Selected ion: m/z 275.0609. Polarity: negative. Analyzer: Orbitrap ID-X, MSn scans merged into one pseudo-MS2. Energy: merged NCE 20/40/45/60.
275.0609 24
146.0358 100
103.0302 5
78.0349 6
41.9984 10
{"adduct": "[M-H]-", "formula": "C12H12N4O2S", "precursor_ion": "C12H11N4O2S-", "smiles": "O=C(Nc1nnc(C2CCOC2)s1)c1cccnc1"}
